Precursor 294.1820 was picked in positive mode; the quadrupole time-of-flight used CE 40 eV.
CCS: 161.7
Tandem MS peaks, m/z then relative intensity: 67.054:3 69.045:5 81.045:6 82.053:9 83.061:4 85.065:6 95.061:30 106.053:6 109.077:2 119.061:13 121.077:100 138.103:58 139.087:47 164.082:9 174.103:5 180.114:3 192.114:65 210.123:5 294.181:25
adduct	[M+H]+
formula	C15H23N3O3
smiles	O=C(CCOCC1CCCO1)NC1CCc2nccn2C1
